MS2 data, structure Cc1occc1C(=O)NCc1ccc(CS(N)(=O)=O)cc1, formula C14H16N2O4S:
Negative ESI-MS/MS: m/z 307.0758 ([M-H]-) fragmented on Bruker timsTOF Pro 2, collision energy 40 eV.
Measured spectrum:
strong (>30%): 78.9741
medium (5-30%): 63.9632 118.0666
weak (<5%): 124.0406
